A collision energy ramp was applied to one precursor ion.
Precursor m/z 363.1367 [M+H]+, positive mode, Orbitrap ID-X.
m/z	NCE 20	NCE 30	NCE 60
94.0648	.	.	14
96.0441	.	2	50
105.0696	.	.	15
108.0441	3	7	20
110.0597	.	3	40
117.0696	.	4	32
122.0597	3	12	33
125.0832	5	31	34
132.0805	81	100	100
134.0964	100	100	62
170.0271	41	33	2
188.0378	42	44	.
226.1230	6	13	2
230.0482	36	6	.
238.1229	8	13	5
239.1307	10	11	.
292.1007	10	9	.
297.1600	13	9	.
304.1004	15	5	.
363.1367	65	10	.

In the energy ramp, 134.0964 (C9H12N+) starts as the base peak and 132.0805 (C9H10N+) ends as it.
FRAGMENTS: 304.1004 C16H18NO3S+, 297.1600 C18H21N2O2+, 238.1229 C16H16NO+, 230.0482 C9H12NO4S+, 226.1230 C15H16NO+, 188.0378 C7H10NO3S+, 170.0271 C7H8NO2S+, 134.0964 C9H12N+
FORMULA: C18H22N2O4S
SMILES: CC(=O)N1CC2(C1)C(C(=O)N1CCc3ccccc3C1)CCS2(=O)=O
